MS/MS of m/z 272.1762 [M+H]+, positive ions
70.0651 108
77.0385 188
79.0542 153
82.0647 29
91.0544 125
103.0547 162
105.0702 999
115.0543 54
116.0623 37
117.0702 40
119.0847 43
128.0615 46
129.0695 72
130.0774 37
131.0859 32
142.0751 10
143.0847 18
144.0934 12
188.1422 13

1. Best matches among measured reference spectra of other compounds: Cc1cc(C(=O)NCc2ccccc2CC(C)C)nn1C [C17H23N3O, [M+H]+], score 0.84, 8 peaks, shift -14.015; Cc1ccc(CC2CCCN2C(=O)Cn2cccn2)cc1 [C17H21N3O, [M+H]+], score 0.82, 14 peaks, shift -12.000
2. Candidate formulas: C16H21N3O (+1.7 ppm), C15H26ClNO (-5.0 ppm), C10H23F2N3O3 (-6.7 ppm), C9H18FN9 (+7.4 ppm); 8 CHNOPSFCl formulas within 10 ppm
3. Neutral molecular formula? C16H21N3O
4. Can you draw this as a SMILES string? Cc1ccc(CC2CCCN2Cc2nnc(C)o2)cc1
5. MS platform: Bruker timsTOF Pro 2
6. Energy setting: 60 eV
7. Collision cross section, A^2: 161.3
